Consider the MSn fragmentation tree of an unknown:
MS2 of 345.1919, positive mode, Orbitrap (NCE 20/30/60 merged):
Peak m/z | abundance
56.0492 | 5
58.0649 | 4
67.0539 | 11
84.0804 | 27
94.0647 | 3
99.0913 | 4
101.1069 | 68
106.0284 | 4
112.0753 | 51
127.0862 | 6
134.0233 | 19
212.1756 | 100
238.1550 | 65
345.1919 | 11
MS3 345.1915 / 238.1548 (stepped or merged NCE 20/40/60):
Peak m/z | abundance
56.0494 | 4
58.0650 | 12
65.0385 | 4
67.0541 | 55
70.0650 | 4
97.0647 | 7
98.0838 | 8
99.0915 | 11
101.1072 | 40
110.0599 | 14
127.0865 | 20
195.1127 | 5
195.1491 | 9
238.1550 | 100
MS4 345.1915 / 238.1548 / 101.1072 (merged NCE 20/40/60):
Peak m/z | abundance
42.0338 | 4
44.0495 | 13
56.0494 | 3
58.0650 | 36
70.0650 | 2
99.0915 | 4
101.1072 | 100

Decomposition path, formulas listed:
C18H25N4O3+, minus C6H5NO gives C12H20N3O2+, minus C7H7NO2 gives C5H13N2+
Precursor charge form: [M+H]+
What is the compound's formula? C18H24N4O3
Canonical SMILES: c1(C(=O)N2CCC(C(=O)N3CCN(C)CC3)CC2)cc2occc2[nH]1
